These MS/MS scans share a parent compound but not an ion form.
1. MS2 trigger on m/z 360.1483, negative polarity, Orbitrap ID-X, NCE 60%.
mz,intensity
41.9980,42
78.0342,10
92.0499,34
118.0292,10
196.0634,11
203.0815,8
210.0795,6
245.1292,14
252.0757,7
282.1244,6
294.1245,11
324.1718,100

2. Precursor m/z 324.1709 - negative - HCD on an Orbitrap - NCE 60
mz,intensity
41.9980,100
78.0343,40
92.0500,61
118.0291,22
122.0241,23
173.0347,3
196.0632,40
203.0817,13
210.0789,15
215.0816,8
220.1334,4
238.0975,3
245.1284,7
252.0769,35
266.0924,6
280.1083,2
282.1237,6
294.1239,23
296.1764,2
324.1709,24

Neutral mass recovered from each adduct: 325.1789 from 360.1483 as [M+Cl]-; 325.1782 from 324.1709 as [M-H]-.
FORMULA	C19H23N3O2
FRAGMENTS	from the [M-H]- precursor, 252.0769 C14H10N3O2-; 196.0632 C12H8N2O-; 92.0500 C6H6N-; 78.0343 C5H4N-; 41.9980 CNO-
SMILES	CCCN(CCC)C(=O)c1ccc(NC(=O)c2ccncc2)cc1
